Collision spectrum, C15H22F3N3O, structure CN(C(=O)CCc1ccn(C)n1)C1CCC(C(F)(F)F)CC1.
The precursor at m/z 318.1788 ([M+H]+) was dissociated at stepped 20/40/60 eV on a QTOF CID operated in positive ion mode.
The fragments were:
#m/e	Rel. Int.
137.071	100
95.061	63
109.076	33
318.179	32
182.115	3
Collision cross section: 175.5
